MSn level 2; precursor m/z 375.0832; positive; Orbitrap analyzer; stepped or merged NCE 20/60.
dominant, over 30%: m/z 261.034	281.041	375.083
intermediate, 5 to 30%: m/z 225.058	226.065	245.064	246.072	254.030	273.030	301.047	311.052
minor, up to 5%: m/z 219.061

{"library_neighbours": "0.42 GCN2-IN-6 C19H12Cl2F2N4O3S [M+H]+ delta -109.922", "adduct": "[M+H]+", "formula": "C15H14ClF3N4O2", "rdbe": "9", "smiles": "Cc1[nH]c2c(N3CCOC(CO)C3)c(C#N)c(C(F)(F)F)nc2c1Cl"}
